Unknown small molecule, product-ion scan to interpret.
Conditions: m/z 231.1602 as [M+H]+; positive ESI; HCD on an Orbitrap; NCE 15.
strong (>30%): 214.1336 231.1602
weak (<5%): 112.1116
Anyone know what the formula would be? C13H18N4. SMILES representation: C1CN(c2ccc(C#N)nc2)CCC1CCN.
